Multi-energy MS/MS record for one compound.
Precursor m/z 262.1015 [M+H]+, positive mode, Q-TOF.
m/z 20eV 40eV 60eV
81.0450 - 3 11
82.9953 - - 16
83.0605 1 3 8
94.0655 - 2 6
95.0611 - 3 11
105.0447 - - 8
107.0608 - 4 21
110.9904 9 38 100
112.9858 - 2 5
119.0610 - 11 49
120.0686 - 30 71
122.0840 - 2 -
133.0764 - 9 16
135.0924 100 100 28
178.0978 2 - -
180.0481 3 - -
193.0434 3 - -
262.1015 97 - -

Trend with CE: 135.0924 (C8H11N2+) dominant early, 110.9904 (C5H3OS+) dominant late.
Question: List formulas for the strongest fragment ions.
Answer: 135.0924 C8H11N2+; 133.0764 C8H9N2+; 120.0686 C7H8N2+; 119.0610 C7H7N2+; 110.9904 C5H3OS+; 107.0608 C6H7N2+; 95.0611 C5H7N2+; 82.9953 C4H3S+
Question: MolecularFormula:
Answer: C13H15N3OS
Question: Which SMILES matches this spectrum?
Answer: Cn1ccnc1C1CCCN1C(=O)c1cccs1
